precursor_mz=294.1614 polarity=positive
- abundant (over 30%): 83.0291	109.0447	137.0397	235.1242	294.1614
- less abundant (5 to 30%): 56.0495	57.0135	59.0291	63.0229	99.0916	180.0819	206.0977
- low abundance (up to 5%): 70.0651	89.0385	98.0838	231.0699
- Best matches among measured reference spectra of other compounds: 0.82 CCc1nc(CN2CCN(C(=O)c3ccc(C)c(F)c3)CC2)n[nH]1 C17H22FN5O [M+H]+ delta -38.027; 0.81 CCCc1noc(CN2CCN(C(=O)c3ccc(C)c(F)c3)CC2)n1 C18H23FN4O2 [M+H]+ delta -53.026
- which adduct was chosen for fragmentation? [M+H]+
- exact_mass_neutral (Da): 293.1540
- Formula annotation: C15H20FN3O2
- Exercise: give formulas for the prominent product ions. 235.1242 C13H16FN2O+, 137.0397 C8H6FO+, 109.0447 C7H6F+
- Write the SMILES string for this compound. CNC(=O)CN1CCN(C(=O)c2cc(C)ccc2F)CC1
- MS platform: Orbitrap ID-X, MSn scans merged into one pseudo-MS2
- CE: stepped or merged NCE 20/30/40/60
